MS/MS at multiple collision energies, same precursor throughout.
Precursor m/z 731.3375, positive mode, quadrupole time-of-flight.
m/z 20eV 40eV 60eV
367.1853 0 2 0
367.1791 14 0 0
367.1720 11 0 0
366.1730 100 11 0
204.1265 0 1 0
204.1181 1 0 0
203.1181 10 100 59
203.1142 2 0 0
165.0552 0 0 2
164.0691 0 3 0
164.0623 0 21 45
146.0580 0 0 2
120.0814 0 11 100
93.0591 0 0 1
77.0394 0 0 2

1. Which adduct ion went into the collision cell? [2M+H]+
2. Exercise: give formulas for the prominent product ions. 366.1730 C20H21FN5O+; 203.1181 C12H15N2O+; 164.0623 C8H7FN3+
3. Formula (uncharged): C20H20FN5O
4. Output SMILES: CC(Nc1ncnc2c(F)cccc12)c1ccc(NC(=O)NC2CC2)cc1
